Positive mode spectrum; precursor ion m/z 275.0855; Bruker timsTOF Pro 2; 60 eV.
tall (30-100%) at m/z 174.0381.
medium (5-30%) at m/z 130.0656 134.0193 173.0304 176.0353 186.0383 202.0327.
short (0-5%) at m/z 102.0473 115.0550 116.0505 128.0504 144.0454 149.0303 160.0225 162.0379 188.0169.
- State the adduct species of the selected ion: [M+H]+
- Neutral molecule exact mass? 274.0776
- Formula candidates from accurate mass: C14H14N2O2S (+2.3 ppm), C11H12F6O (-3.7 ppm), C9H15ClN6S (+5.4 ppm), C9H14F4N2OS (+7.0 ppm), C10H20ClFO3S (-8.6 ppm); 39 CHNOPSFCl formulas within 10 ppm
- Assigned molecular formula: C14H14N2O2S
- Structural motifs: amide, methoxy, benzene ring, thiazole
- Proposed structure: C(=O)(NC)c1cnc(C=Cc2ccc(OC)cc2)s1
- What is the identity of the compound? 2-[2-(4-methoxyphenyl)ethenyl]-N-methyl-1,3-thiazole-5-carboxamide
